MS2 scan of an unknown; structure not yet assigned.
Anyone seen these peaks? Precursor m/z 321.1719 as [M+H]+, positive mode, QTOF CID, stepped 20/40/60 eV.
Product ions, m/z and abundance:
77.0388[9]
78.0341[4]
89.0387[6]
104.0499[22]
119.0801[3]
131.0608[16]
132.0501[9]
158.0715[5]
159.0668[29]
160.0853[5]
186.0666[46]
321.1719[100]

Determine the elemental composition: C19H20N4O. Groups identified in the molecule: amide; benzene ring. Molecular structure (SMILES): CCc1cccc(C)c1NC(=O)c1ccc(-n2cncn2)c(C)c1.
